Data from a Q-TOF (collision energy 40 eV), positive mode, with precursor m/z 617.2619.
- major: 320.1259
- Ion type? [2M+Na]+
- Elemental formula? C18H19NO3
- Proposed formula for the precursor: C36H38N2NaO6+
